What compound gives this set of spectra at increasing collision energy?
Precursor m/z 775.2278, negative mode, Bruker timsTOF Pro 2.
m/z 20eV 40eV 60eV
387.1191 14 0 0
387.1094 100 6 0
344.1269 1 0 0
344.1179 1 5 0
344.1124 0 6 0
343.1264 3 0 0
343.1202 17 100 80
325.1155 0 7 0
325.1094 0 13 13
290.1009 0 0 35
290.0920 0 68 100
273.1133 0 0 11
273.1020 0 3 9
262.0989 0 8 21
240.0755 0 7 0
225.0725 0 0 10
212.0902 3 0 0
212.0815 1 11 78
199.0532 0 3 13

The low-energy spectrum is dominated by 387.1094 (C21H15N4O4-), the high-energy spectrum by 290.0920 (C17H12N3O2-).
Precursor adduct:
[2M-H]-
Determine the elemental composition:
C21H16N4O4
Connectivity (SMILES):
c1ccc(-c2nn3c(nc2=O)-c2cccc(C)c2N2C(=O)CCC23C(=O)O)cc1
